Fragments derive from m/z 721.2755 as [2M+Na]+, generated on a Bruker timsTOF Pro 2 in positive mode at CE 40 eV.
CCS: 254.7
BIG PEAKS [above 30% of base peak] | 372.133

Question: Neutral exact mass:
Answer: 349.1426
Question: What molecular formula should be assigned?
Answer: C20H19N3O3
Question: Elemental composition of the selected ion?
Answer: C40H38N6NaO6+
Question: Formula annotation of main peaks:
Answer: 372.133 C20H19N3NaO3+
Question: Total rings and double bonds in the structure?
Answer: 13
